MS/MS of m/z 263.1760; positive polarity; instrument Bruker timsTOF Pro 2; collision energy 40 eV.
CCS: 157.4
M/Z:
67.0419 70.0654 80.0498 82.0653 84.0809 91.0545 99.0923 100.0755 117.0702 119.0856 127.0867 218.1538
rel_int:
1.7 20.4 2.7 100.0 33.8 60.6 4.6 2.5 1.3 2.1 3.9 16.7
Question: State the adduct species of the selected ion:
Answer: [M+H]+
Question: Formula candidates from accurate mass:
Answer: C12H23FN2O3 (-2.1 ppm), C15H22N2O2 (+2.3 ppm), C13H27O3P (-4.0 ppm); 7 CHNOPSFCl formulas within 10 ppm
Question: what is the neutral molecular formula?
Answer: C15H22N2O2
Question: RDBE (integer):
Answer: 6
Question: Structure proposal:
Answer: NC(=O)CN1CCC(OCCCc2ccccc2)C1
